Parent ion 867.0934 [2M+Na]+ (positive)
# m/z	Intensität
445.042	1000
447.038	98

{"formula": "C16H15Cl2F3N4O2", "instrument": "Bruker timsTOF Pro 2", "collision_energy": "20 eV", "ccs": "285.8"}
